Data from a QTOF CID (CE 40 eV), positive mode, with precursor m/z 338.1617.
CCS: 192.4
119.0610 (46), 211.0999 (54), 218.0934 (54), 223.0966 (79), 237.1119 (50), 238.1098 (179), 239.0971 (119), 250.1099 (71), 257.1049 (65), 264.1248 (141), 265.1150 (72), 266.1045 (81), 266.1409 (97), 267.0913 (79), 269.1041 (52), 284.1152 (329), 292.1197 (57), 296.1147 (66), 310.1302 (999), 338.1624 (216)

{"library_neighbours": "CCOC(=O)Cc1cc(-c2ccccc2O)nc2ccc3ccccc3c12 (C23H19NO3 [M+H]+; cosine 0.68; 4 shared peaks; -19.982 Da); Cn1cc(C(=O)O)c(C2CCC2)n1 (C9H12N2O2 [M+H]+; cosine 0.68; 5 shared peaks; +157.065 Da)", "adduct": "[M+H]+", "candidate_formulas": "C18H19N5O2 (+1.6 ppm), C15H20FN5O3 (-1.8 ppm), C15H23ClF3N3 (+3.5 ppm); 38 CHNOPSFCl formulas within 10 ppm", "formula": "C18H19N5O2", "fragments": "310.1302 C16H16N5O2+, 284.1152 C14H14N5O2+, 238.1098 C13H12N5+", "name": "6-[2-(1-cyclobutyl-1H-pyrazol-4-yl)ethenyl]-1,3-dimethyl-1H-pyrazolo[3,4-b]pyridine-4-carboxylic acid", "smiles": "C1CC(n2cc(C=Cc3cc(C(=O)O)c4c(C)nn(C)c4n3)cn2)C1"}
